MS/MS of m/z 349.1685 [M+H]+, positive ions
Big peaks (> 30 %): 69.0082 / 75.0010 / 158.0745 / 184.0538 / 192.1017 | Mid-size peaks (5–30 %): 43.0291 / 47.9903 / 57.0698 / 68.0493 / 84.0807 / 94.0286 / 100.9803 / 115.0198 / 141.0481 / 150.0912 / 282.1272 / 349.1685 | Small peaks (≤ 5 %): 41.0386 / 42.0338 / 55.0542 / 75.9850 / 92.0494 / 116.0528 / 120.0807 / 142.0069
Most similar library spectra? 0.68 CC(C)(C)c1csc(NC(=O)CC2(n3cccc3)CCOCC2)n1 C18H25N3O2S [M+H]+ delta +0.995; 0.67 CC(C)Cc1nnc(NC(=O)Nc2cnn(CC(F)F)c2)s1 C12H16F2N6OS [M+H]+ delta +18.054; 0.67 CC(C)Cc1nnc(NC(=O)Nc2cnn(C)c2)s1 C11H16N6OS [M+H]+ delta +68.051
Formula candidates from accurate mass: C14H28ClF3N2S (-0.5 ppm), C17H24N4O2S (-2.2 ppm), C17H30ClO3P (-2.5 ppm), C16H29Cl2F3 (+4.0 ppm), C12H27F3N4S2 (-4.9 ppm); 30 CHNOPSFCl formulas within 5 ppm
Predicted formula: C17H24N4O2S
What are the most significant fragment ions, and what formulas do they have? 282.1272 C13H20N3O2S+; 192.1017 C11H14NO2+; 184.0538 C7H10N3OS+; 158.0745 C6H12N3S+; 141.0481 C6H9N2S+; 115.0198 C3H5N3S+; 68.0493 C4H6N+; 57.0698 C4H9+
Substructure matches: amide
Annotation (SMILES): CC(C)Cc1nnc(NC(=O)CC2(n3cccc3)CCOCC2)s1
Annotated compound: EiM08-38804
MS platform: Orbitrap ID-X, MSn scans merged into one pseudo-MS2
Energy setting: NCE 20/30/40/60 merged
